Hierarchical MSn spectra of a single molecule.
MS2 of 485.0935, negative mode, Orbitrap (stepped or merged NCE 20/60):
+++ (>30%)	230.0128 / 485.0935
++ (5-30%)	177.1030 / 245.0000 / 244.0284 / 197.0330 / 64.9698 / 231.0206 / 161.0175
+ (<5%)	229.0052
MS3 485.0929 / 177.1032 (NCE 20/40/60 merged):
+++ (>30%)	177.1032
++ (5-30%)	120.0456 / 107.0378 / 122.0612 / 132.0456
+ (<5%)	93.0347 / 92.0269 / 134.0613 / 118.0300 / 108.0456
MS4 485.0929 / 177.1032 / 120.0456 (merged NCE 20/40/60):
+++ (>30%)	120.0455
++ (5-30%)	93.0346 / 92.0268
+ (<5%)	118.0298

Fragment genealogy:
C20H20F3N4O3S2-, minus C10H7F3N2O2S2 gives C10H13N2O-, minus C3H7N gives C7H6NO-
Q: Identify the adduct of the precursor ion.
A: [M-H]-
Q: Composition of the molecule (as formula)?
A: C20H21F3N4O3S2
Q: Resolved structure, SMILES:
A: COc1cccc(N2CCN(S(=O)(=O)c3cc(-c4cc(C(F)(F)F)[nH]n4)sc3C)CC2)c1
Q: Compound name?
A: 1-(3-METHOXYPHENYL)-4-({2-METHYL-5-[5-(TRIFLUOROMETHYL)-1H-PYRAZOL-3-YL]THIOPHEN-3-YL}SULFONYL)PIPERAZINE
